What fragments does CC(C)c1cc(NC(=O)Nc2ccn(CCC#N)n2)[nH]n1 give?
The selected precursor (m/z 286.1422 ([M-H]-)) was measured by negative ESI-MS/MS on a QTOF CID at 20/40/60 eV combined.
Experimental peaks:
150.0673 100
135.0403 10
134.0357 19
124.0880 3
108.0203 11
CCS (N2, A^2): 202.4
